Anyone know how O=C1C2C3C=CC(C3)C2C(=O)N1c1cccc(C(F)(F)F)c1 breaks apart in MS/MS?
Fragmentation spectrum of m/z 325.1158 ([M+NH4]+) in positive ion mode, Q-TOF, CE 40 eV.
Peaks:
MINOR: m/z 144.0464 200.0292
MODERATE: m/z 196.0365 200.0337 214.0439
MAJOR: m/z 222.0368 242.0430
Ion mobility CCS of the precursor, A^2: 172.3
